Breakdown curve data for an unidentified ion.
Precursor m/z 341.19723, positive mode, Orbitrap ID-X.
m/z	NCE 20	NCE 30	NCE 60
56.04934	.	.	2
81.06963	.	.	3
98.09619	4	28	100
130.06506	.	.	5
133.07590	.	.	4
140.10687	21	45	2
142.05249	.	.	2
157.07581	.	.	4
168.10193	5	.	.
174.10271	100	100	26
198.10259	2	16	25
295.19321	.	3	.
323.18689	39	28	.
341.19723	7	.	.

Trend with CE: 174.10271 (C10H12N3+) dominant early, 98.09619 (C6H12N+) dominant late.
What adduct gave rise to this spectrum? [M+H]+
What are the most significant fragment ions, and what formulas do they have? 323.18689 C19H23N4O+; 198.10259 C12H12N3+; 174.10271 C10H12N3+; 140.10687 C8H14NO+; 98.09619 C6H12N+
Determine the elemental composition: C19H24N4O2
Propose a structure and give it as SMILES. Cc1cc(NC(=O)C2(NC(C)=O)CCCCC2)nn1-c1ccccc1
